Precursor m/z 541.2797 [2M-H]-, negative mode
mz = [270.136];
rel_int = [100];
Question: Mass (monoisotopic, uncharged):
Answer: 271.1433
Question: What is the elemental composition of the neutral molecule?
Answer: C14H17N5O
Question: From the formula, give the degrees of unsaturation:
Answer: 9
Question: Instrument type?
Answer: Bruker timsTOF Pro 2
Question: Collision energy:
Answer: 40 eV
Question: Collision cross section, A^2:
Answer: 241.1
